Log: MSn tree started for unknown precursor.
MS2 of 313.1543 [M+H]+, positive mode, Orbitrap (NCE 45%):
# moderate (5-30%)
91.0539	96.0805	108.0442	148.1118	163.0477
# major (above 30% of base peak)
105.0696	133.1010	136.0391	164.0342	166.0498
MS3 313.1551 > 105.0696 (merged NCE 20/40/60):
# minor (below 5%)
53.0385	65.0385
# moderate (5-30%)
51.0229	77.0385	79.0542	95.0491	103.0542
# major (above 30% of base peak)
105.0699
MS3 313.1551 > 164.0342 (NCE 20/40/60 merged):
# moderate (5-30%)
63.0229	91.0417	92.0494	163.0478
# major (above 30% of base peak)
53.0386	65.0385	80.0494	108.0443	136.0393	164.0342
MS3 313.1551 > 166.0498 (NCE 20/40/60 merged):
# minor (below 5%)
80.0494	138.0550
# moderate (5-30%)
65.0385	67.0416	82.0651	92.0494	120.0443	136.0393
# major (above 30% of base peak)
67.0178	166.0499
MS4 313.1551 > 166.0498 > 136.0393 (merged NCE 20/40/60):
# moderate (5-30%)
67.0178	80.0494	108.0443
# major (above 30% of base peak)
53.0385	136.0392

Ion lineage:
C18H21N2O3+ -(C10H12N2O3)-> C8H9+
C18H21N2O3+ -(C10H15N)-> C8H6NO3+
C18H21N2O3+ -(C10H13N)-> C8H8NO3+ -(CH2O)-> C7H6NO2+
Neutral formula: C18H20N2O3
Identify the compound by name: 6-methyl-5-({[4-(propan-2-yl)phenyl]methyl}carbamoyl)pyridine-3-carboxylic acid
Suggested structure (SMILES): Cc1ncc(C(=O)O)cc1C(=O)NCc1ccc(C(C)C)cc1
